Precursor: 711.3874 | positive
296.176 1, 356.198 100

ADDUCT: [2M+H]+
NEUTRAL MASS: 355.1896
FORMULA: C20H25N3O3
FRAGMENTS: 356.198 C20H26N3O3+
RDBE: 10
GROUPS: carboxylic acid, amide, benzene ring, pyrazole
SMILES: CCN(C(=O)c1ccc(-n2nc(C)c(CCC(=O)O)c2C)cc1)C1CC1
NAME: 3-(1-{4-[cyclopropyl(ethyl)carbamoyl]phenyl}-3,5-dimethyl-1H-pyrazol-4-yl)propanoic acid
INSTRUMENT: Bruker timsTOF Pro 2
COLLISION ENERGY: 20/40/60 eV combined
CCS: 263.4
